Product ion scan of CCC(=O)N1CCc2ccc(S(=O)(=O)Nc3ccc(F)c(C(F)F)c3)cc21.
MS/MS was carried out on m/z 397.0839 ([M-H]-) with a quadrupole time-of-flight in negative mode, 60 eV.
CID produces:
      Peak        m/z   Relative
================================
         1   115.0434          8
         2   117.0585         25
         3   120.0259         46
         4   140.0317         18
         5   159.0302         30
         6   160.0388        100
         7   174.0929         16
         8   180.0134          6
         9   181.0209          6
        10   189.0585          6
        11   215.0638         13
        12   217.0768          7
        13   235.0683         11
        14   237.0832          5
        15   238.0543          6
        16   275.0810          8
        17   313.0398          7
        18   339.0443         36
CCS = 186.8
